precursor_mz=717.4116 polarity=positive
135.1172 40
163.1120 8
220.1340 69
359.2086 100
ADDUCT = [2M+H]+
FORMULA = C19H26N4O3
FRAGMENTS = 359.2086 C19H27N4O3+; 220.1340 C13H18NO2+; 135.1172 C10H15+
SMILES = O=C(CNC(=O)C12CC3CC(CC(C3)C1)C2)NCc1nc(C2CC2)no1
NAME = 2-[(adamantan-1-yl)formamido]-N-[(3-cyclopropyl-1,2,4-oxadiazol-5-yl)methyl]acetamide
INSTRUMENT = Bruker timsTOF Pro 2
COLLISION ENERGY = stepped 20/40/60 eV
CCS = 264.7
